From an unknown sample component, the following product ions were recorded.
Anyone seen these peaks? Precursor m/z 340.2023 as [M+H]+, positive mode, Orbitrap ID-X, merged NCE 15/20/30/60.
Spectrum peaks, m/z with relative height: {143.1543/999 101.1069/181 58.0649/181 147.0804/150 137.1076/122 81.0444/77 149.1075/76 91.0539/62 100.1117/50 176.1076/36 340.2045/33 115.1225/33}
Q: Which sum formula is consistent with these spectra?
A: C17H26FN3O3
Q: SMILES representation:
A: COc1cc(F)c(NC(=O)N2CCCN(C(C)C)CC2)cc1OC
